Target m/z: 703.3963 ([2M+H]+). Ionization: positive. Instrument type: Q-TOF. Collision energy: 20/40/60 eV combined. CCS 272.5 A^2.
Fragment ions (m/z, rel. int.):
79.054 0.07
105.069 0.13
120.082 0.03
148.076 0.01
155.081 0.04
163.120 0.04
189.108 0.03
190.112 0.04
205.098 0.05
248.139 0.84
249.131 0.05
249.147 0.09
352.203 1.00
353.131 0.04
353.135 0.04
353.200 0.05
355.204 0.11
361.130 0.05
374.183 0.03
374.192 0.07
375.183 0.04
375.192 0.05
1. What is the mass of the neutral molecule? 351.1947
2. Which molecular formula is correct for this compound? C21H25N3O2
3. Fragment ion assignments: 352.203 C21H26N3O2+, 248.139 C13H18N3O2+, 105.069 C8H9+
4. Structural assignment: c1cccc(C(C)N(C)C(=O)C(=O)N2CCN(c3ccccc3)CC2)c1
